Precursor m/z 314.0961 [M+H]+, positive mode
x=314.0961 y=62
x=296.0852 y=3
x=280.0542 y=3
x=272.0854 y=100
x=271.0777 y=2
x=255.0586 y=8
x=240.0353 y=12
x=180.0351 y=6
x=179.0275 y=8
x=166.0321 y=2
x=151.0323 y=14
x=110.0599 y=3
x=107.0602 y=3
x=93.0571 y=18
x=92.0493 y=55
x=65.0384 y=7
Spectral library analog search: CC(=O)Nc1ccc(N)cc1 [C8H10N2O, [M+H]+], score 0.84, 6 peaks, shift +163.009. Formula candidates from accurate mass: C16H15N3O2S (+1.0 ppm), C11H18F3N3S2 (-1.9 ppm), C13H19ClF3NS (+3.0 ppm); 25 CHNOPSFCl formulas within 5 ppm. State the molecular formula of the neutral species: C16H15N3O2S. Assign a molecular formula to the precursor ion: C16H16N3O2S+. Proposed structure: COc1cccc2sc(N(Cc3cccnc3)C(C)=O)nc12. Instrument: Orbitrap ID-X. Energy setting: stepped or merged NCE 20/30/60.
